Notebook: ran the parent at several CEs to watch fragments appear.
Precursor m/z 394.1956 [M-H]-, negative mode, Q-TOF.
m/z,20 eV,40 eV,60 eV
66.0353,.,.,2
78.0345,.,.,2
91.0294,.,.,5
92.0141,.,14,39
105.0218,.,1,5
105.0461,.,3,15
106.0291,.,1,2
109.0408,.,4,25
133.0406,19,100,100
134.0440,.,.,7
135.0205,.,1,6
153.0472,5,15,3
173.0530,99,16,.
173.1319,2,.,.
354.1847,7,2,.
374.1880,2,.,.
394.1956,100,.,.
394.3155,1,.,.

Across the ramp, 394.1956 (C20H26F2N3O3-) is the base peak at the low end and 133.0406 (C7H5N2O-) at the high end.
Fragmentation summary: 173.0530 C7H7F2N2O-, 153.0472 C7H6FN2O-, 133.0406 C7H5N2O-, 109.0408 C5H5N2O-, 105.0461 C6H5N2-, 92.0141 C5H2NO-
So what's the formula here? C20H27F2N3O3
2D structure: O=C(Nc1cccc(OCC(F)F)n1)C1CCC(NC(=O)C2CCCC2)CC1
Compound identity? 4-cyclopentaneamido-N-[6-(2,2-difluoroethoxy)pyridin-2-yl]cyclohexane-1-carboxamide
